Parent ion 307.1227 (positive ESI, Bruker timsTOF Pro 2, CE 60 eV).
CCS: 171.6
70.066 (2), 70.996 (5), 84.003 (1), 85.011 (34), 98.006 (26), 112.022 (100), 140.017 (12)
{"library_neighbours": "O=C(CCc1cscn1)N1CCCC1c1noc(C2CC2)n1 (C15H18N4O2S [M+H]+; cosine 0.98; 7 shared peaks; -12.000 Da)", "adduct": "[M+H]+", "neutral_mass": "306.1150", "candidate_formulas": "C14H18N4O2S (+1.2 ppm), C10H18N4O7 (-6.9 ppm), C11H22N4O2S2 (-9.8 ppm); 41 CHNOPSFCl formulas within 10 ppm", "formula": "C14H18N4O2S", "precursor_ion": "C14H19N4O2S+", "fragments": "140.017 C6H6NOS+; 112.022 C5H6NS+; 98.006 C4H4NS+", "smiles": "CCc1nc(C2CCCN2C(=O)CCc2cscn2)no1"}
